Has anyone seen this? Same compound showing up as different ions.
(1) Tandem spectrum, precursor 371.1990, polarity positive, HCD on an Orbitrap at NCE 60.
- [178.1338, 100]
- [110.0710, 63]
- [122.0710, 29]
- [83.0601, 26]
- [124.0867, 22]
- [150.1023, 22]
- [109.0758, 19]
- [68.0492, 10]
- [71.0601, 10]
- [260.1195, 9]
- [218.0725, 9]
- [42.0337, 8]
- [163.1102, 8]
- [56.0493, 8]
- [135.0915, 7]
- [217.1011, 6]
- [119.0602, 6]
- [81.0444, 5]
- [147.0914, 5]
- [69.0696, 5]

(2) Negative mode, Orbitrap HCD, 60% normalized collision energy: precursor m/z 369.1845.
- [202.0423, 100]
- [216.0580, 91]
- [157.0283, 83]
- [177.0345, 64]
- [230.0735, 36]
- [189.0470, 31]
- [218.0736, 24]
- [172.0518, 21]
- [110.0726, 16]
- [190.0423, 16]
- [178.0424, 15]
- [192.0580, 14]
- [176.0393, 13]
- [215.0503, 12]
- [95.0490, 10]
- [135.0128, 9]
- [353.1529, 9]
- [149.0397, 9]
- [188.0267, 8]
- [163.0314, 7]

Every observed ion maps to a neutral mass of 370.1917 from 371.1990 as [M+H]+; 370.1918 from 369.1845 as [M-H]-.
Question: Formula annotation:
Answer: C19H23FN6O
Question: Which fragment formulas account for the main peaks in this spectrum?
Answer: from the [M+H]+ precursor, 178.1338 C10H16N3+; 124.0867 C6H10N3+; 122.0710 C6H8N3+; 110.0710 C5H8N3+; 83.0601 C4H7N2+
Question: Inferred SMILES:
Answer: COc1ccc2c(NC3CCCN(c4cc(C)nn4C)C3)ncnc2c1F
Question: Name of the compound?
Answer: N-[1-(1,3-dimethyl-1H-pyrazol-5-yl)piperidin-3-yl]-8-fluoro-7-methoxyquinazolin-4-amine
